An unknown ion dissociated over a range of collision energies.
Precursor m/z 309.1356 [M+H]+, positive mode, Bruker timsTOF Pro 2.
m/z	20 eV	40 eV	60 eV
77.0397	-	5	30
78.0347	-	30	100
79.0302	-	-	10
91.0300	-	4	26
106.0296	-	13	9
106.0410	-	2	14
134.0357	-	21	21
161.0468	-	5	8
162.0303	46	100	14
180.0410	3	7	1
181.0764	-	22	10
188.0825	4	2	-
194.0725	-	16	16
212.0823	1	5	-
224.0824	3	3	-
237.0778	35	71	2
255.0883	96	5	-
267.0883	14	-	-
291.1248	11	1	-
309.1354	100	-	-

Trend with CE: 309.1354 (C17H17N4O2+) dominant early, 78.0347 (C5H4N+) dominant late.
1. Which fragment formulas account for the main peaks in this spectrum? 291.1248 C17H15N4O+; 267.0883 C14H11N4O2+; 255.0883 C13H11N4O2+; 237.0778 C13H9N4O+; 162.0303 C7H4N3O2+; 134.0357 C6H4N3O+; 106.0410 C5H4N3+; 78.0347 C5H4N+
2. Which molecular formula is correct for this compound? C17H16N4O2
3. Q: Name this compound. N-(cyclopropylmethyl)-3-oxo-N-phenyl-2H,3H-[1,2,4]triazolo[4,3-a]pyridine-8-carboxamide
4. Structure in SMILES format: O=C(c1cccn2c(=O)[nH]nc12)N(CC1CC1)c1ccccc1
